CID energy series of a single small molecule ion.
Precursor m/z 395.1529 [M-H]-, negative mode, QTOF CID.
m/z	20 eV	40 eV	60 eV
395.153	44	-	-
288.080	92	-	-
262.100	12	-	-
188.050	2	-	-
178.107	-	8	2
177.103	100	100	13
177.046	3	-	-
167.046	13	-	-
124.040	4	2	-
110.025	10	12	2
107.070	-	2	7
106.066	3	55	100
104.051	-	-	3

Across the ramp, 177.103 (C10H13N2O-) is the base peak at the low end and 106.066 (C7H8N-) at the high end.
Q: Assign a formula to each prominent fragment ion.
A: 288.080 C14H11FN3O3-; 262.100 C13H13FN3O2-; 177.103 C10H13N2O-; 110.025 C5H4NO2-; 106.066 C7H8N-
Q: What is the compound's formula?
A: C21H21FN4O3
Q: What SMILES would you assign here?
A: Cc1ccc(NC(=O)CN(C)C(=O)CCc2nc(-c3ccc(F)cc3)no2)cc1
